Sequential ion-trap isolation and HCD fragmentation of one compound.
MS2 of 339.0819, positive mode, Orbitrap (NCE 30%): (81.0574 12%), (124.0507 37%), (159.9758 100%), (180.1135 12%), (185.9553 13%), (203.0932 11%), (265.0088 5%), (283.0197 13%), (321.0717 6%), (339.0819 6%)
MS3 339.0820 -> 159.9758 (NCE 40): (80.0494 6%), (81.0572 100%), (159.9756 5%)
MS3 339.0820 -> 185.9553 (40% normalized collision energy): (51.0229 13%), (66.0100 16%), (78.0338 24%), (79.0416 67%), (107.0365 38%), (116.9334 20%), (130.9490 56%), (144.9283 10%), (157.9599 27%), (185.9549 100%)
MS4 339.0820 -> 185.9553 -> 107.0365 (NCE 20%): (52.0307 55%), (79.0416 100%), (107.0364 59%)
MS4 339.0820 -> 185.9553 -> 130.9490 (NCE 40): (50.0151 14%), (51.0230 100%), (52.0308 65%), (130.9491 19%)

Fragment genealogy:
C14H20BrN4O+ -(C9H13N3O)-> C5H7BrN+
C14H20BrN4O+ -(C8H15N3)-> C6H5BrNO+ -(Br)-> C6H5NO+
C14H20BrN4O+ -(C8H15N3)-> C6H5BrNO+ -(C2HNO)-> C4H4Br+
- Selected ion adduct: [M+H]+
- Chemical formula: C14H19BrN4O
- Report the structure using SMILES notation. CCC(C)n1nc(NC(=O)c2cc(Br)cn2C)cc1C
- Name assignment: 4-bromo-N-[1-(butan-2-yl)-5-methyl-1H-pyrazol-3-yl]-1-methyl-1H-pyrrole-2-carboxamide
